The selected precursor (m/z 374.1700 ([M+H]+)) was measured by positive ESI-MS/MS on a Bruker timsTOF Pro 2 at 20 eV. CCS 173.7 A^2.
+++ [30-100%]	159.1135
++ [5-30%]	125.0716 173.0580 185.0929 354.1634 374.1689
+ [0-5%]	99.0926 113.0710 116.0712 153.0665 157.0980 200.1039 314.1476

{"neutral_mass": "373.1613", "formula": "C17H22F3N3O3", "smiles": "COCC(=O)N1CCN(C(=O)NCc2ccc(C(F)(F)F)cc2C)CC1"}
